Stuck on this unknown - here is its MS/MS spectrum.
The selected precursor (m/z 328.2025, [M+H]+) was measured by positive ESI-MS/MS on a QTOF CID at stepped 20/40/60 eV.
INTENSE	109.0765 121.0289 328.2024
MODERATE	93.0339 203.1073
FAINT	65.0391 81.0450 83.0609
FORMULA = C19H25N3O2
SMILES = CC(NC(=O)c1ccc(OC2CCCCC2)cc1)c1nccn1C
